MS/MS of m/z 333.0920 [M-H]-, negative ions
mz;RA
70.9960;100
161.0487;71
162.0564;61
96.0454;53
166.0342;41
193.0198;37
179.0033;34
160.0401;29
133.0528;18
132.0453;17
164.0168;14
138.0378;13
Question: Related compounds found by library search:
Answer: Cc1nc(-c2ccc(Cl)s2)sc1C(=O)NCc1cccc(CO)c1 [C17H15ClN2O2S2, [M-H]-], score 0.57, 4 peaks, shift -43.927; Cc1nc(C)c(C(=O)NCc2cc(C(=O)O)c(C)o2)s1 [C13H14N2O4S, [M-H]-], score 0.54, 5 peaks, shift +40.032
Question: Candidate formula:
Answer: C16H18N2O4S
Question: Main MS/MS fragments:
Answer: 166.0342 C8H8NOS-, 164.0168 C8H6NOS-, 96.0454 C5H6NO-
Question: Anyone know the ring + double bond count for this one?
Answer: 9
Question: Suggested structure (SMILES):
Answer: Cc1nc(C2CCCC2)sc1C(=O)NCc1ccc(C(=O)O)o1
Question: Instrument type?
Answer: Bruker timsTOF Pro 2
Question: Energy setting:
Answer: 60 eV
Question: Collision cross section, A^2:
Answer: 193.3
